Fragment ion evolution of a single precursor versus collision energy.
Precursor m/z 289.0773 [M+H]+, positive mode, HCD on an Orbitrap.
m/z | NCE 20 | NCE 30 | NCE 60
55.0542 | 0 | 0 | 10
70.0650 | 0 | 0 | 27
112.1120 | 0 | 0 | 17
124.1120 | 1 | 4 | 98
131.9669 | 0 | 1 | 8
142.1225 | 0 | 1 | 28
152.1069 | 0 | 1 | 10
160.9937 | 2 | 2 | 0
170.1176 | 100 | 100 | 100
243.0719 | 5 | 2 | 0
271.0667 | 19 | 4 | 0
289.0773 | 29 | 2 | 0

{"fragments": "271.0667 C12H16ClN2OS+, 170.1176 C9H16NO2+, 142.1225 C8H16NO+, 124.1120 C8H14N+, 112.1120 C7H14N+, 70.0650 C4H8N+, 55.0542 C4H7+", "formula": "C12H17ClN2O2S", "smiles": "CCC1(C(=O)O)CCN(Cc2ncc(Cl)s2)CC1"}
